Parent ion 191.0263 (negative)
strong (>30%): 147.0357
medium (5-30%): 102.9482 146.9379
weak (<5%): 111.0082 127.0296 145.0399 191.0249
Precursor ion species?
[M-H]-
Calculate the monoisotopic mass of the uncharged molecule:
192.0335
Formula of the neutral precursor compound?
C9H5FN2O2
Putative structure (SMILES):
O=C(O)c1cc2nccnc2cc1F
MS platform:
Orbitrap ID-X
Which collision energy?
15% (normalized)
